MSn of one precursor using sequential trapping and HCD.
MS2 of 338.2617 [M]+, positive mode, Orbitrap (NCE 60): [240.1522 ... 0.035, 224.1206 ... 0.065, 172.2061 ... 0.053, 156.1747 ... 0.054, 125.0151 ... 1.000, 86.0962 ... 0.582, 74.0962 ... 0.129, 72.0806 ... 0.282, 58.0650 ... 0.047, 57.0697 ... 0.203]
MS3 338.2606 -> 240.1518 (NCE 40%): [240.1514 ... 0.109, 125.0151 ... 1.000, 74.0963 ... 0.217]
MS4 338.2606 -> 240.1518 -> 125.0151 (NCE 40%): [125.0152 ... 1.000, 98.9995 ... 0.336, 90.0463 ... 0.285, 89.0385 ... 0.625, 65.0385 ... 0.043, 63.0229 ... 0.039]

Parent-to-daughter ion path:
C21H37ClN+ -(C7H14)-> C14H23ClN+ -(C7H17N)-> C7H6Cl+
1. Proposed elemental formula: C21H37ClN+
2. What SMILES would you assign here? CCCCCCC[N+](CC)(CC)CCCCc1ccc(Cl)cc1
3. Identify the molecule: Clofilium
